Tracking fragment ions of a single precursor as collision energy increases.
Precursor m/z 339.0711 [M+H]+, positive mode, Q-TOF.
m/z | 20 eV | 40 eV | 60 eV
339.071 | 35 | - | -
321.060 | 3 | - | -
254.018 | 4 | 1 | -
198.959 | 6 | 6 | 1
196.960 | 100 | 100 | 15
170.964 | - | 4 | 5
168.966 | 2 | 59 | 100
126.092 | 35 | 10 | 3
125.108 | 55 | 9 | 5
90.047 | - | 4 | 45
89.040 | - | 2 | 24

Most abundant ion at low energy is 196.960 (C8H6BrO+); at high energy it is 168.966 (C7H6Br+).
FRAGMENTS	196.960 C8H6BrO+; 168.966 C7H6Br+; 126.092 C7H12NO+; 125.108 C7H13N2+; 90.047 C7H6+; 89.040 C7H5+
FORMULA	C15H19BrN2O2
SMILES	c1cc(Br)c(C)c(C(=O)NC(C)CN2CCCC2=O)c1
